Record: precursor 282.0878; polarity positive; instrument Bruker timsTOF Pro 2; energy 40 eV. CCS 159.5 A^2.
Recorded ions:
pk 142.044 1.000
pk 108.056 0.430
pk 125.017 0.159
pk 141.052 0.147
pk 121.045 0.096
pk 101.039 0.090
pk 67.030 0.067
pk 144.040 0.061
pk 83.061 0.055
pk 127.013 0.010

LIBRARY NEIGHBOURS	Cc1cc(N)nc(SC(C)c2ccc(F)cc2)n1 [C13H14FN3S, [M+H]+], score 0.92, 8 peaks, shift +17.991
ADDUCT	[M+H]+
NEUTRAL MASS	281.0798
FORMULA	C13H13F2N3S
FRAGMENTS	142.044 C5H8N3S+, 125.017 C5H5N2S+, 108.056 C5H6N3+
GROUPS	thioether, benzene ring, pyrimidine, aryl fluoride
SMILES	Cc1cc(N)nc(SC(C)c2c(F)cccc2F)n1
